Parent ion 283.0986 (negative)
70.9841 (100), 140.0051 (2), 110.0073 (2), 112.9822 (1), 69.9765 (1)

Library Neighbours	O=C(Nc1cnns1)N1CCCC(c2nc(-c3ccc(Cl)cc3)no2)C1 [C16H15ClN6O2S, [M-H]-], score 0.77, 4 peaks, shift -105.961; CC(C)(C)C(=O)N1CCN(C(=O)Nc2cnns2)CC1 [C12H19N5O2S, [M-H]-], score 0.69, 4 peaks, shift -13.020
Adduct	[M-H]-
Formula	C10H16N6O2S
Precursor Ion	C10H15N6O2S-
Smiles	N1(CC(=O)NC)CCN(C(=O)Nc2cnns2)CC1
Instrument	Bruker timsTOF Pro 2
Collision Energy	60 eV
Ccs	171.2
